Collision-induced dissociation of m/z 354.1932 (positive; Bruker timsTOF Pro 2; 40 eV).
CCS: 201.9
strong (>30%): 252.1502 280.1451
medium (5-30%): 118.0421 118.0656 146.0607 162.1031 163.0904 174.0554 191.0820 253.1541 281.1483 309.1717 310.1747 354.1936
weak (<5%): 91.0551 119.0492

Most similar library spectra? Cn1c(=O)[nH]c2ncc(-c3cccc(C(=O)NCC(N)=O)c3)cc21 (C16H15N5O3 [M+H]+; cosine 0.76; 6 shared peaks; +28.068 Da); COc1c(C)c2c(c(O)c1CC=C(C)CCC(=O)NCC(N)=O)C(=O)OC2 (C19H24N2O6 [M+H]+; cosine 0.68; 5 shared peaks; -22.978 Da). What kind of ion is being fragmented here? [M+H]+. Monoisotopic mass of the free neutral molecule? 353.1852. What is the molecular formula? C19H23N5O2. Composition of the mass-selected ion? C19H24N5O2+. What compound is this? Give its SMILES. Cc1nc2c(c(NCc3ccc(C(=O)NCC(N)=O)cc3)n1)CCCC2.
